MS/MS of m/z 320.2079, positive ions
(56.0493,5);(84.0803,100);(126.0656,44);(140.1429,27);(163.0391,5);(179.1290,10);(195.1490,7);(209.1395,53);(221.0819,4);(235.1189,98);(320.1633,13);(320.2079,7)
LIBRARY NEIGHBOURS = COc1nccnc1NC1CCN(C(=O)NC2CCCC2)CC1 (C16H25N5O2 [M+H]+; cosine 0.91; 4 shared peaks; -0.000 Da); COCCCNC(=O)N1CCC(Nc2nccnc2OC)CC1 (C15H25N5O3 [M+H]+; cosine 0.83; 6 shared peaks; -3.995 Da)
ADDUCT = [M+H]+
CANDIDATE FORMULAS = C16H25N5O2 (-0.6 ppm), C16H33NOS2 (+0.8 ppm), C15H29NO6 (+3.6 ppm), C13H26FN5O3 (-4.2 ppm); 6 CHNOPSFCl formulas within 5 ppm
FORMULA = C16H25N5O2
GROUPS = imidazole; pyrimidine
SMILES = CC(C)CN1CCn2c1nc1c2c(=O)n(CC(C)C)c(=O)n1C
INSTRUMENT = Orbitrap ID-X
COLLISION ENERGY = NCE 30%
